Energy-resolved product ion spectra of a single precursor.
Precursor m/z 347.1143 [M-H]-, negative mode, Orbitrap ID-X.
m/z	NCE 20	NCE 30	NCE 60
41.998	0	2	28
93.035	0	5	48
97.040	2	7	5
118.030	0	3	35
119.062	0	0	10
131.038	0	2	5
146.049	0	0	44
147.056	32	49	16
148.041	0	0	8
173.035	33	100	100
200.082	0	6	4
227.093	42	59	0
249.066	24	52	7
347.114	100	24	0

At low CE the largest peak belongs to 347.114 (C19H15N4O3-); by high CE, 173.035 (C9H5N2O2-) is largest.
FORMULA: C19H16N4O3
SMILES: c1c(Oc2ccccc2C(=O)Nc2ccc3c(c2)CC(=O)N3)cnn1C
